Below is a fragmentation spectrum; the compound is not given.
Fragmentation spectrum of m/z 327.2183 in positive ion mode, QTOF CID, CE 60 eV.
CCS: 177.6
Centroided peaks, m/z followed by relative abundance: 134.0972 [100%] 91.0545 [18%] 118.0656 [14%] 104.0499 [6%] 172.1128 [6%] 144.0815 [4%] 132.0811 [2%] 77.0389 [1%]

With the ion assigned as [M+H]+, the free molecule has mass 327.2183 - 1.0073 = 326.2110.
Within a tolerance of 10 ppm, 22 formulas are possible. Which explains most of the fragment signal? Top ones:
C19H26N4O +1.1 ppm, 100%
C16H27FN4O2 -2.4 ppm, 94%
C17H31N2O2P -4.0 ppm, 94%
C12H23FN10 +5.8 ppm, 100%
C16H30N4OS -9.2 ppm, 94%
Although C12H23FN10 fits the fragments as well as C19H26N4O does, the formula is C19H26N4O (+1.1 ppm, RDBE 9).
With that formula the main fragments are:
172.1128 C12H14N+, loss of C7H13N3O
134.0972 C9H12N+, loss of C10H15N3O
118.0656 C8H8N+, loss of C11H19N3O
104.0499 C7H6N+, loss of C12H21N3O
91.0545 C7H7+, loss of C12H20N4O; benzyl/tropylium
Assign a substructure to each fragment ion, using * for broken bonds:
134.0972 *C(c1ccccc1)N(C)C
91.0545 *C(*)c1ccccc1
Structure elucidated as C1(n2cc(C)cn2)CCCN(C(=O)C(c2ccccc2)N(C)C)C1; its formula is C19H26N4O.
